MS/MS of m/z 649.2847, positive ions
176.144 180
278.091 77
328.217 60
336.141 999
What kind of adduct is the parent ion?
[2M+Na]+
Mass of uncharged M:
313.1489
Assigned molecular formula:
C16H21F2NO3
Annotated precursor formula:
C32H42F4N2NaO6+
Structure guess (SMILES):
CCOC1CC(CO)(NC(=O)c2cc(F)ccc2F)C1(C)C
What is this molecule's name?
N-[3-ethoxy-1-(hydroxymethyl)-2,2-dimethylcyclobutyl]-2,5-difluorobenzamide
Instrument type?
Bruker timsTOF Pro 2
Which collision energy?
40 eV
CCS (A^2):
244.8
